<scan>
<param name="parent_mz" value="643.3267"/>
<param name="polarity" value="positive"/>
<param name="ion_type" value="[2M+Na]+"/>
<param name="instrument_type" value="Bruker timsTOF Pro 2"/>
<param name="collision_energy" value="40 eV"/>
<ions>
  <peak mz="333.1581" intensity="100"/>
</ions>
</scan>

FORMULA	C19H22N2O2
PRECURSOR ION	C38H44N4NaO4+
FRAGMENTS	333.1581 C19H22N2NaO2+
